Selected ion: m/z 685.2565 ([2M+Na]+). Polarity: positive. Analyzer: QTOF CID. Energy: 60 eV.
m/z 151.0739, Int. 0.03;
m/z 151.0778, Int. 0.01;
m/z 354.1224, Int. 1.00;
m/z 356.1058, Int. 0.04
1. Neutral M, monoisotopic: 331.1332
2. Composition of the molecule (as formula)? C17H18FN3O3
